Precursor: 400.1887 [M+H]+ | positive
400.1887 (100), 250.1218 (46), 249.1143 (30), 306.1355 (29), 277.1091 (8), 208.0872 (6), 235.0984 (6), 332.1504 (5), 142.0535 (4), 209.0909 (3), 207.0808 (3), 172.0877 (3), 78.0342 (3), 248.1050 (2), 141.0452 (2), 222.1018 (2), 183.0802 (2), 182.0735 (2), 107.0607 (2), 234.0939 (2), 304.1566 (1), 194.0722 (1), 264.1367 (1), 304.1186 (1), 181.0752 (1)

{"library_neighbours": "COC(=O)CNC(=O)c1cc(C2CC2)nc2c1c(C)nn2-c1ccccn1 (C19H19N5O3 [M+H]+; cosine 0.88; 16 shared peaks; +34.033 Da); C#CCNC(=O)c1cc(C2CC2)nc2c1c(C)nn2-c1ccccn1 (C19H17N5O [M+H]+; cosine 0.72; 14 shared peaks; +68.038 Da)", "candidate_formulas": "C22H21N7O (+1.7 ppm), C12H27FN7O5P (+4.7 ppm), C16H34ClN3O2S2 (+8.3 ppm); 87 CHNOPSFCl formulas within 10 ppm", "formula": "C22H21N7O", "smiles": "n1(C2CN(C(=O)c3cc(C4CC4)nc4c3c(C)nn4-c3ccccn3)C2)cccn1", "instrument": "Bruker timsTOF Pro 2", "collision_energy": "20/40/60 eV combined", "ccs": "198.7"}
